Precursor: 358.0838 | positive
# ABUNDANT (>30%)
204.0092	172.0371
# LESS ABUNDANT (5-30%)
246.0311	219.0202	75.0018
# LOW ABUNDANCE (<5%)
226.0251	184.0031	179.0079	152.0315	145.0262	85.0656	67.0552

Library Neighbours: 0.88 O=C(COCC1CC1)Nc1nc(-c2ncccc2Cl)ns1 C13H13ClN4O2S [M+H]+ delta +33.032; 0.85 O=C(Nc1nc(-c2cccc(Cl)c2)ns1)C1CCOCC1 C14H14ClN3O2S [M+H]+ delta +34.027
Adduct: [M+H]+
Neutral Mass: 357.0759
Formula: C15H14F3N3O2S
Groups: amide; benzene ring; trifluoromethyl
Smiles: O1CCC(C(=O)Nc2nc(-c3cccc(C(F)(F)F)c3)ns2)CC1
Instrument: Bruker timsTOF Pro 2
Collision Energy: 60 eV
Ccs: 182.7
